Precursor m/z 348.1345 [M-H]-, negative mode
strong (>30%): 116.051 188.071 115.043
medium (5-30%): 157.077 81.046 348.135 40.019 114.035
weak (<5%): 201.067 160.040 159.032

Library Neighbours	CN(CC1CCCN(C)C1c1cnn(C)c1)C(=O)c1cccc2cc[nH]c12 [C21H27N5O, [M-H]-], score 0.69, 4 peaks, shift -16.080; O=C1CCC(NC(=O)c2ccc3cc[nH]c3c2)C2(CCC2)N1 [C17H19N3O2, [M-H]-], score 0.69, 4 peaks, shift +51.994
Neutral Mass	349.1426
Candidate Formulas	C13H16FN9O2 (+1.9 ppm), C20H19N3O3 (-2.5 ppm), C20H22ClF2N (+2.6 ppm), C12H21ClFN7O2 (-3.3 ppm), C13H19N9OS (-4.4 ppm); 32 CHNOPSFCl formulas within 5 ppm
Formula	C20H19N3O3
Fragments	160.040 C9H6NO2-; 157.077 C10H9N2-; 116.051 C8H6N-; 81.046 C4H5N2-
Groups	ester, amide, benzene ring, pyrazole
Smiles	CCOC(=O)c1cccc(NC(=O)c2cc(C)nn2-c2ccccc2)c1
Name	ETHYL 3-(3-METHYL-1-PHENYL-1H-PYRAZOLE-5-AMIDO)BENZOATE
Instrument	Orbitrap ID-X, MSn scans merged into one pseudo-MS2
Collision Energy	merged NCE 20/30/40/60
